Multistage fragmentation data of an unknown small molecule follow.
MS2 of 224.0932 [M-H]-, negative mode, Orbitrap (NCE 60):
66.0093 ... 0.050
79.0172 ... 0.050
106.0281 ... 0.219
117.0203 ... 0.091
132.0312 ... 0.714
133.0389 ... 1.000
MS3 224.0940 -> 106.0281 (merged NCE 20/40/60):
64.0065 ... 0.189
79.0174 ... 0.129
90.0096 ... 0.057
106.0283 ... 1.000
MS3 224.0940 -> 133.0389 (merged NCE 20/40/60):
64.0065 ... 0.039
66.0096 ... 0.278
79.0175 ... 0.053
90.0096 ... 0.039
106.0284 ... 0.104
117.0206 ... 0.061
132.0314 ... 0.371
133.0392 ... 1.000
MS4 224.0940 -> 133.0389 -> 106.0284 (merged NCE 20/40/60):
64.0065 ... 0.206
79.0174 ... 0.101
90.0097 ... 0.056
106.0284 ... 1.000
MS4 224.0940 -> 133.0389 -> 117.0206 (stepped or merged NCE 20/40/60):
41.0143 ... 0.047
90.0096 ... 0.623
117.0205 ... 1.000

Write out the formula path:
C12H10N5- -(C7H7)-> C5H3N5- -(CHN)-> C4H2N4-
C12H10N5- -(C7H7)-> C5H3N5- -(H2N)-> C5HN4-
1. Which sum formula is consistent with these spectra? C12H11N5
2. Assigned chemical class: Organoheterocyclic compounds > Imidazopyrimidines > Purines and purine derivatives
3. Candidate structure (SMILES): c1ccc(CNc2ncnc3nc[nH]c23)cc1
4. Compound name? 6-Benzylaminopurine
